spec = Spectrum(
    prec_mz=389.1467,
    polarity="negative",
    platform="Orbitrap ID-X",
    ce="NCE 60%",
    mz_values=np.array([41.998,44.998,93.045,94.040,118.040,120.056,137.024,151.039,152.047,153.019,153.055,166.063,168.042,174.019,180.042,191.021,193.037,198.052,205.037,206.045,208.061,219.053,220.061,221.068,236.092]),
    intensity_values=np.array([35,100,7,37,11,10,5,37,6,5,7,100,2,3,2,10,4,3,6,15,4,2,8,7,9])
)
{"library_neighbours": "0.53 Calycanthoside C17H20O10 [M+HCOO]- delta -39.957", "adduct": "[M+HCOO]-", "neutral_mass": "344.1485", "formula": "C17H20N4O4", "fragments": "118.040 C6H4N3-, 94.040 C4H4N3-, 41.998 CNO-", "diagnostic_ions": "41.998 = cyanate", "smiles": "C1(NC(=O)c2cc(OC)c(OC)c(OC)c2)CN(c2cnccn2)C1"}
